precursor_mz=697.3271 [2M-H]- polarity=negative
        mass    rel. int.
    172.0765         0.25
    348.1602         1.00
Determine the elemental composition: C22H23NO3
Determine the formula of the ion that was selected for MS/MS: C44H45N2O6-
Fragment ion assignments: 348.1602 C22H22NO3-, 172.0765 C11H10NO-
Structural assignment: CCC(CNC(=O)C1C2Cc3ccccc3C21)(C(=O)O)c1ccccc1
MS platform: Bruker timsTOF Pro 2
Collision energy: 20 eV
CCS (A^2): 271.1
